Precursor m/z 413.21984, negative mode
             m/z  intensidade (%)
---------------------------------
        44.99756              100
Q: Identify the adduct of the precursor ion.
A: [M+HCOO]-
Q: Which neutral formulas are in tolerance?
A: C14H28N10S (-0.7 ppm), C21H28N4O2 (+1.1 ppm), C17H33FO7 (+1.6 ppm), C11H26F2N10O2 (+2.2 ppm); 20 CHNOPSFCl formulas within 5 ppm
Q: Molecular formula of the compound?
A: C21H28N4O2
Q: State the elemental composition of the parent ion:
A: C22H29N4O4-
Q: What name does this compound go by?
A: 2-(DIETHYLAMINO)-N-[(3-METHOXYPHENYL)METHYL]-5,6,7,8-TETRAHYDROQUINAZOLINE-6-CARBOXAMIDE
Q: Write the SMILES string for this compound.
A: CCN(CC)c1ncc2c(n1)CCC(C(=O)NCc1cccc(OC)c1)C2
Q: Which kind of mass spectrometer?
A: Orbitrap ID-X
Q: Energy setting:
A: NCE 15/20/60 merged
